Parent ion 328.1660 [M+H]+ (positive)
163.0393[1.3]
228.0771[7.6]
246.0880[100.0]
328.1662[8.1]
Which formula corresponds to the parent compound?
C18H21N3O3
Formula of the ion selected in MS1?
C18H22N3O3+
What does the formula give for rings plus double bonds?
10
Which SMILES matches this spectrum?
COC(=O)c1ccc(C(=O)Nc2ccnn2C2CCCCC2)cc1
MS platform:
Bruker timsTOF Pro 2
CE:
20 eV
CCS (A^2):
185.5
